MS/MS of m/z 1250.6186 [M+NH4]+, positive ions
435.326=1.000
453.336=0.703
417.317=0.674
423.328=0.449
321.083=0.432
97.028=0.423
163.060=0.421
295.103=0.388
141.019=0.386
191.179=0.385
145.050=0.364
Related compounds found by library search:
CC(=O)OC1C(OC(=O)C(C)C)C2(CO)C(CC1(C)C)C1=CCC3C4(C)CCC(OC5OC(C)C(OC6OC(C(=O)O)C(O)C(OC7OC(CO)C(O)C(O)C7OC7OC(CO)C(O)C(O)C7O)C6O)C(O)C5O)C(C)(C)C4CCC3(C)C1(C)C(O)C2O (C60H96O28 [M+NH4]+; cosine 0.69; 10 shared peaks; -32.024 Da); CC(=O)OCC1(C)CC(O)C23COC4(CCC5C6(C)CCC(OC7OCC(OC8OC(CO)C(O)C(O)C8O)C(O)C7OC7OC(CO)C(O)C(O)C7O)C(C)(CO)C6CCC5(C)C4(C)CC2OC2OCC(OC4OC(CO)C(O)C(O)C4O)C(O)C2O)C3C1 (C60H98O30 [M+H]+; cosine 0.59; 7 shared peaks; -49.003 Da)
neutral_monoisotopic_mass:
1232.5826
What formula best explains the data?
C59H92O27
Assigned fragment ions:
321.083 C12H17O10+; 295.103 C11H19O9+; 163.060 C6H11O5+; 141.019 C6H5O4+; 97.028 C5H5O2+
Neutral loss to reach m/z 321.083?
C47H79NO17
Which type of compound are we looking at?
Prenol lipids / Terpene glycosides
Structure, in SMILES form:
OCC1OC(OC2C(OC3CCC4(C)C(CCC5(C)C4CC=C4C6CC(C)(C)C(OC(=O)C(C)=CC)C(OC(C)=O)C6(CO)C(O)C(O)C45C)C3(C)C)OC(C(=O)O)C(O)C2OC2OCC(O)C(OC3OCC(O)C(O)C3O)C2O)C(O)C(O)C1O
Which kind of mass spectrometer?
Orbitrap ID-X
CE:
NCE 20%
